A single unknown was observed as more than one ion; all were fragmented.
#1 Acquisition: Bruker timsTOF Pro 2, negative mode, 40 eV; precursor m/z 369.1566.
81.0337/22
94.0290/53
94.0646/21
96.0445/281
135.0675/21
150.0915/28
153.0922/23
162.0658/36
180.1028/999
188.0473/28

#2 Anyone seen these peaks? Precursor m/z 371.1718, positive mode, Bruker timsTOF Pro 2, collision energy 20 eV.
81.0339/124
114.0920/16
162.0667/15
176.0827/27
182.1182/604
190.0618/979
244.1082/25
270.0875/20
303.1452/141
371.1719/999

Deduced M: 370.1639 from 369.1566 as [M-H]-; 370.1645 from 371.1718 as [M+H]+.
{"formula": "C19H22N4O4", "fragments": "from the [M+H]+ precursor, 303.1452 C15H19N4O3+, 190.0618 C9H8N3O2+, 182.1182 C10H16NO2+, 81.0339 C5H5O+", "smiles": "Cn1nc(-c2ccco2)cc1NC(=O)N(Cc1ccco1)CC1CCCO1"}
